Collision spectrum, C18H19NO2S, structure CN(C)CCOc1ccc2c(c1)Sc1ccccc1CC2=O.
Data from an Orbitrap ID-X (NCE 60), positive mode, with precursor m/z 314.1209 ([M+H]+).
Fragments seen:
+++, > 30 % at m/z 72.080.
++, 5–30 % at m/z 42.034,44.049,70.065,185.042.
+, ≤ 5 % at m/z 45.057,56.049,57.057,184.034,213.037.
